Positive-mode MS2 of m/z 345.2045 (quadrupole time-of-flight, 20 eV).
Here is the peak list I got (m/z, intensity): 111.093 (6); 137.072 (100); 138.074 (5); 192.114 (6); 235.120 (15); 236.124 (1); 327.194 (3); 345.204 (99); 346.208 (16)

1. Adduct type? [M+H]+
2. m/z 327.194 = C17H23N6O+
3. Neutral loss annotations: H2O (water) to 327.194
4. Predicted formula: C17H24N6O2
5. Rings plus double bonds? 9
6. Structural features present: amide, pyrazole
7. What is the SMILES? Cc1nn(C)c(C)c1C(=O)NCC1CCC(c2nc(C3CC3)n[nH]2)O1
